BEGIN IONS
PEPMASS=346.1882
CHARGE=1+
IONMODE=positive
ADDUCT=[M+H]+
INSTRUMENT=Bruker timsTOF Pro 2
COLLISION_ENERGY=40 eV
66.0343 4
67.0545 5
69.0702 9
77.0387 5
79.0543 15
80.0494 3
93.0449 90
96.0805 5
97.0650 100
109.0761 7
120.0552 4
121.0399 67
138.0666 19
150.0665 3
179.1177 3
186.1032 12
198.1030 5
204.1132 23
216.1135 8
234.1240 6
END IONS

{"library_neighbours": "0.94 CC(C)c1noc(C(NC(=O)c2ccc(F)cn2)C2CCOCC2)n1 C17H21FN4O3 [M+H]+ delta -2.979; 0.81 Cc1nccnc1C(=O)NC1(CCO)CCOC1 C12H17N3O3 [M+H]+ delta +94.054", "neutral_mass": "345.1801", "candidate_formulas": "C11H29Cl2N7O (-0.4 ppm), C17H23N5O3 (+2.4 ppm), C9H28ClN9OS (-4.9 ppm), C10H28FN7OS2 (+8.2 ppm); 36 CHNOPSFCl formulas within 10 ppm", "formula": "C17H23N5O3", "smiles": "Cc1cnc(C(=O)NC(c2nc(C(C)C)no2)C2CCOCC2)cn1"}
